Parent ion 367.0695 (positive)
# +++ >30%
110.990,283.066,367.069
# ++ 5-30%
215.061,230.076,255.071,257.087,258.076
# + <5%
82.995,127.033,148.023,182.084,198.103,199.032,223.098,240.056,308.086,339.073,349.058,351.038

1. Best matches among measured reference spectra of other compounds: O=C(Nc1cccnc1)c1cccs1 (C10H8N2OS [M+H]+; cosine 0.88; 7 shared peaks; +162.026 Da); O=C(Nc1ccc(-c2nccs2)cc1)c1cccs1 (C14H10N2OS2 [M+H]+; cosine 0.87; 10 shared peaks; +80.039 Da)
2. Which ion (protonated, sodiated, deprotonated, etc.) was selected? [M+H]+
3. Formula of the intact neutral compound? C18H14N4OS2
4. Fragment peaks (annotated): 283.066 C14H11N4OS+, 257.087 C13H13N4S+, 110.990 C5H3OS+
5. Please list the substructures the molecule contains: amide, benzene ring, thiophene, imidazole, thiazole
6. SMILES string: n1c(NC(=O)c2cccs2)sc(-c2nccn2C)c1-c1ccccc1
7. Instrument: Bruker timsTOF Pro 2
8. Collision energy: 40 eV
9. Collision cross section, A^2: 186.0
